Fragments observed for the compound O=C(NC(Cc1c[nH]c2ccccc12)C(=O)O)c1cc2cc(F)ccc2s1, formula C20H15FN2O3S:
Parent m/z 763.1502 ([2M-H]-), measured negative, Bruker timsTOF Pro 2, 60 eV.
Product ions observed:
strong (>30%): 208.024 185.072 151.002
medium (5-30%): 252.013 165.018
weak (<5%): 116.050
Collision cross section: 263.7
